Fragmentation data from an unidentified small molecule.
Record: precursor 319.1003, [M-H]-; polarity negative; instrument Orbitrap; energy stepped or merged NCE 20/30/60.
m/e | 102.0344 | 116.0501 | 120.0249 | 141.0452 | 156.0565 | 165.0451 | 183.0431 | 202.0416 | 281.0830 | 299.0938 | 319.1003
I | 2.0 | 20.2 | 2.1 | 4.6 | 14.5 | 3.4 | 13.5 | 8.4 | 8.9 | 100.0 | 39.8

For [M-H]- the neutral molecule weighs 319.1003 + 1.0073 = 320.1076.
At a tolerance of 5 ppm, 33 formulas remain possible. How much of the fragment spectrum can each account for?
C10H15ClF2N8 -0.2 ppm, 89%
C18H13FN4O +0.7 ppm, 100%
C15H14F2N4O2 -2.8 ppm, 95%
The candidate C18H13FN4O wins on explained fragment intensity; error +0.7 ppm, RDBE 14.
Here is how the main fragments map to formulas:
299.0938 C18H11N4O-, loss of hydrogen fluoride (FH)
281.0830 C18H9N4-, loss of FH3O
202.0416 C10H5FN3O-, loss of C8H7N
183.0431 C10H5N3O-, loss of C8H7FN
156.0565 C9H6N3-, loss of C9H6FNO
141.0452 C9H5N2-, loss of C9H7FN2O
116.0501 C8H6N-, loss of C10H6FN3O
Substructure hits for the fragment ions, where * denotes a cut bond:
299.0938 *c1ccccc1-c1[nH]ncc1NC(=O)c1cccc(C#N)c1C
202.0416 *C(=O)Nc1cn[nH]c1-c1ccccc1F
183.0431 *C(=O)Nc1cn[nH]c1-c1ccccc1*
156.0565 *Nc1cn[nH]c1-c1ccccc1*
Identified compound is 3-cyano-N-[3-(2-fluorophenyl)-1H-pyrazol-4-yl]-2-methylbenzamide; C18H13FN4O; Cc1c(C#N)cccc1C(=O)Nc1cn[nH]c1-c1ccccc1F
